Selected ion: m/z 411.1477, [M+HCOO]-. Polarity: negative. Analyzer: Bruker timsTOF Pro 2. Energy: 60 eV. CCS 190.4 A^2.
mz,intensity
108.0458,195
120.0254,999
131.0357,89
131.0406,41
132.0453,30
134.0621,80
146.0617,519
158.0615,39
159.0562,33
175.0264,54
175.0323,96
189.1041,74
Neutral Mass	366.1492
Formula	C20H19FN4O2
Groups	nitrile, urea, benzene ring, pyridine, piperidine, aryl fluoride
Smiles	N#Cc1ccc(CNC(=O)N2CC3CC(C2)c2cccc(=O)n2C3)cc1F
